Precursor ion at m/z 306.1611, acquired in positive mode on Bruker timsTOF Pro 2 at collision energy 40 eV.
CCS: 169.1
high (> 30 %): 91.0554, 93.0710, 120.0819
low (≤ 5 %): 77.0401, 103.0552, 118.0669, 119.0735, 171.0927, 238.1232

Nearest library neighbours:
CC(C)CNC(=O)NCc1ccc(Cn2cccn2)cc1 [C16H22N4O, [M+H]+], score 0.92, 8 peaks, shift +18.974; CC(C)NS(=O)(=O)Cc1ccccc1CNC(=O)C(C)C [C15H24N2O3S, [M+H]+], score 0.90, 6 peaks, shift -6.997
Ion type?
[M+H]+
Molecular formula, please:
C19H19N3O
Identify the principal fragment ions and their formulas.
120.0819 C8H10N+; 103.0552 C8H7+; 93.0710 C7H9+; 91.0554 C7H7+; 77.0401 C6H5+
Anyone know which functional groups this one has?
amide, benzene ring, pyrazole
Deduced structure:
O=C(Cc1ccccc1)NCc1ccc(Cn2cccn2)cc1
